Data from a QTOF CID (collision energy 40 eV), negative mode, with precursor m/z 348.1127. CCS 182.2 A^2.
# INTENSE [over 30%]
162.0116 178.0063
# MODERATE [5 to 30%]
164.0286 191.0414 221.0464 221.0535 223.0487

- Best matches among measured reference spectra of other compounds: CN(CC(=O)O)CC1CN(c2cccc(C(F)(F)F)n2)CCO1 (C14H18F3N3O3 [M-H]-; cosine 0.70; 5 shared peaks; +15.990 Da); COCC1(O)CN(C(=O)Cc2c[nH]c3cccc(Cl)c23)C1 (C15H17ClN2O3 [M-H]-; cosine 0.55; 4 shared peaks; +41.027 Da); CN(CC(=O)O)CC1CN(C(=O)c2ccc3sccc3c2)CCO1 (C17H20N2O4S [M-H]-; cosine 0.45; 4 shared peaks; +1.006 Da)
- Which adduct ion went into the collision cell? [M-H]-
- Candidate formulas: C17H20ClN3O3 (+1.9 ppm), C11H25Cl2N3O5 (+8.2 ppm), C21H20NO2P (-9.1 ppm); 81 CHNOPSFCl formulas within 10 ppm
- So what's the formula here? C17H20ClN3O3
- What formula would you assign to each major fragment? 164.0286 C9H7ClN-; 162.0116 C9H5ClN-
- Unsaturation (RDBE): 9
- Predicted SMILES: CN(CC(=O)O)CC1CN(c2ccnc3c(Cl)cccc23)CCO1
